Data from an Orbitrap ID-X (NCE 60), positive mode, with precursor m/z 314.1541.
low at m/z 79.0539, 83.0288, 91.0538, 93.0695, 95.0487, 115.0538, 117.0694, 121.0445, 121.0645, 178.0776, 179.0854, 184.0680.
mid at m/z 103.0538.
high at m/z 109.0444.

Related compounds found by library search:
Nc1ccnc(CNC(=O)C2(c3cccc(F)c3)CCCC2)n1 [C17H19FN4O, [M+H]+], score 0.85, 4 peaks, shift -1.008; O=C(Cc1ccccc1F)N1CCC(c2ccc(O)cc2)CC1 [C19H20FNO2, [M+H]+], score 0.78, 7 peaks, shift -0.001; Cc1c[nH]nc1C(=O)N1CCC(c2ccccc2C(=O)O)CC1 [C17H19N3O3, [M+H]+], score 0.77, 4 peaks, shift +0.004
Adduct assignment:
[M+H]+
Predicted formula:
C19H20FNO2
Ion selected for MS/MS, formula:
C19H21FNO2+
What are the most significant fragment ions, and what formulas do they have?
117.0694 C9H9+, 109.0444 C7H6F+, 103.0538 C8H7+
Tentative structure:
O=C(C(CO)c1ccccc1)N(Cc1ccccc1F)C1CC1
